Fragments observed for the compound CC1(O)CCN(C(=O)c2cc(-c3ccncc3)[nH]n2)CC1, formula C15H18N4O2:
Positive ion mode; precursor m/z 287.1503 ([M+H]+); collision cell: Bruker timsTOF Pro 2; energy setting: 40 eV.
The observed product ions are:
#1 89.039: 15
#2 98.097: 6 (C6H12N+)
#3 116.050: 100
#4 144.045: 36
#5 172.051: 90 (C9H6N3O+)
